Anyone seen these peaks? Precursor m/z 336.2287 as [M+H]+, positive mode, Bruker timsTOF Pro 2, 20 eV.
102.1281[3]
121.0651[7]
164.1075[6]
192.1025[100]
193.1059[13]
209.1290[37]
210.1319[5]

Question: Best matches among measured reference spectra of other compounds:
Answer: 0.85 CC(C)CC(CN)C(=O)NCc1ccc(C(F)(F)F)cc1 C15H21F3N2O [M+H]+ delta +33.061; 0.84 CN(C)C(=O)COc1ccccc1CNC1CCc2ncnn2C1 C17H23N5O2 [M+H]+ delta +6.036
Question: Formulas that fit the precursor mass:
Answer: C18H29N3O3 (+1.6 ppm), C15H30FN3O4 (-1.8 ppm), C16H31F2N3S (+2.2 ppm), C16H34NO4P (-3.3 ppm), C16H26FN7 (-5.8 ppm); 16 CHNOPSFCl formulas within 10 ppm
Question: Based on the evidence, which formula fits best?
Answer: C18H29N3O3
Question: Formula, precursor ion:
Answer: C18H30N3O3+
Question: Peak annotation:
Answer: 209.1290 C11H17N2O2+; 192.1025 C11H14NO2+; 121.0651 C8H9O+
Question: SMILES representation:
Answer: C(NC(=O)NC(CC)C(C)C)c1cccc(OCC(=O)N(C)C)c1
